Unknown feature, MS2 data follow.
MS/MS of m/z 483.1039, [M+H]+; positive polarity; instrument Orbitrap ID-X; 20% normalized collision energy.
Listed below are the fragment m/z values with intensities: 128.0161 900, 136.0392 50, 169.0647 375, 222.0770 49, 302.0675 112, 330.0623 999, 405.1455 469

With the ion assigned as [M+H]+, the free molecule has mass 483.1039 - 1.0073 = 482.0966.
238 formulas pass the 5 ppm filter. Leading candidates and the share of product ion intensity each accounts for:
C14H20F2N8O5S2 0.0 ppm, 100%
C26H19N4O2PS 0.0 ppm, 95%
C18H20F5N4O2PS +0.3 ppm, 100%
C19H29Cl2N2O4PS +0.7 ppm, 96%
C24H22N2O5S2 -0.8 ppm, 100%
Candidate C24H22N2O5S2 preferred (-0.8 ppm, RDBE 15); candidates such as C14H20F2N8O5S2 achieve the same coverage only with more heteroatom kinds.
Fragment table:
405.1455 C23H21N2O5+, loss of CH2S2
330.0623 C17H16NO2S2+, loss of C7H7NO3
302.0675 C16H16NOS2+, loss of C8H7NO4
169.0647 C12H9O+, loss of C12H14N2O4S2
128.0161 C5H6NOS+, loss of C19H17NO4S
This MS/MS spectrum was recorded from C(CC(=O)Nc1ccc(C(=O)O)c(O)c1)CN1C(=O)C(=CC(C)=Cc2ccccc2)SC1=S, which has the formula C24H22N2O5S2.
WARNING: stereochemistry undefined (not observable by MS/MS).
